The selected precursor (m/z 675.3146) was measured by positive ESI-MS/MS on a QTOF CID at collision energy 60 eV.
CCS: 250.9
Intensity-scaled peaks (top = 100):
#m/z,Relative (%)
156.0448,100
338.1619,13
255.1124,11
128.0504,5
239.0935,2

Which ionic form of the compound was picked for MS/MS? [2M+H]+. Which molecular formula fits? C18H19N5O2. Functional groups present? amide; methoxy; benzene ring; pyridine; pyrrolidine. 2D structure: COC1CC(c2nncn2C)N(C(=O)c2cncc3ccccc23)C1. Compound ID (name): 4-[(2S,4R)-4-methoxy-2-(4-methyl-4H-1,2,4-triazol-3-yl)pyrrolidine-1-carbonyl]isoquinoline.
